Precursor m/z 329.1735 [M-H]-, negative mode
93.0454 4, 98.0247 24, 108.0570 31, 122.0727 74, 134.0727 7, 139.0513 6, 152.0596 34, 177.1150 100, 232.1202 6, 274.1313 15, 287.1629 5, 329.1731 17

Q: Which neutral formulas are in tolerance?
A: C16H22N6O2 (+1.1 ppm), C21H27FS (-2.9 ppm), C21H24F2O (+3.8 ppm), C11H22F4N6O (+5.0 ppm), C11H20F2N10 (-9.9 ppm); 36 CHNOPSFCl formulas within 10 ppm
Q: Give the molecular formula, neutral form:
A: C16H22N6O2
Q: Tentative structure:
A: CCc1noc(C)c1NC(=O)N1CCN(c2ccnc(C)n2)CC1
Q: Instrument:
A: Bruker timsTOF Pro 2
Q: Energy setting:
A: stepped 20/40/60 eV
Q: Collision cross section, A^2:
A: 187.0
